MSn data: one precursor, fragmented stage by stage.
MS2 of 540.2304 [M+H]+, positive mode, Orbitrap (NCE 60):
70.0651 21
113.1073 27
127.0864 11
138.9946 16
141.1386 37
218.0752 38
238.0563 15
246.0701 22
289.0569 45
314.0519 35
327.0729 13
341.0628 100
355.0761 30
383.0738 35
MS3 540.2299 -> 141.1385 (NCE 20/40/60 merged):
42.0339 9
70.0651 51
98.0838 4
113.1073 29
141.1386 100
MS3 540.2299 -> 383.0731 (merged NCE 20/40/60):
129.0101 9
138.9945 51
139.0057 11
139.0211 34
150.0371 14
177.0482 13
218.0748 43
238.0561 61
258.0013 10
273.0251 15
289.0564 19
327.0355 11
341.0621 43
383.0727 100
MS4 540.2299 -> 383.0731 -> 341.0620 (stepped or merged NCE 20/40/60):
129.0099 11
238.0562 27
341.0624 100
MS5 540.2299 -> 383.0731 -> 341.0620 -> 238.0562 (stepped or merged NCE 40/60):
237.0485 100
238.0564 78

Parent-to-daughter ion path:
C27H35ClN7OS+ -(C19H18ClN5OS)-> C8H17N2+
C27H35ClN7OS+ -(C8H19N3)-> C19H16ClN4OS+ -(C2H2O)-> C17H14ClN4S+
Assigned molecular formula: C27H34ClN7OS. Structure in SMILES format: Cc1sc2c(c1C)C(c1ccc(Cl)cc1)=NC(CC(=O)NCCCN1CCN(C)CC1)c1nnc(C)n1-2. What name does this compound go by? JQ-35, (S)-.
